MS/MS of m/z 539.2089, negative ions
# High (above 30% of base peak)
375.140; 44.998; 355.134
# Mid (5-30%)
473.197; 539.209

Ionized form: [M+HCOO]-
Formula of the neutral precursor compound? C26H32F2O7
Class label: Steroids and steroid derivatives / Pregnane steroids
Can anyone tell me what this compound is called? fluocinonide
Tentative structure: CC(=O)OCC(=O)C12OC(C)(C)OC1CC1C3CC(F)C4=CC(=O)C=CC4(C)C3(F)C(O)CC12C
MS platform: Orbitrap ID-X
Which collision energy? NCE 20%
